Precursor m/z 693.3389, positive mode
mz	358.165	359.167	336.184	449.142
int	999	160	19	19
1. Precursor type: [2M+Na]+
2. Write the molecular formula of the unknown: C19H21N5O
3. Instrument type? Bruker timsTOF Pro 2
4. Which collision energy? 40 eV
5. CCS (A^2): 262.8
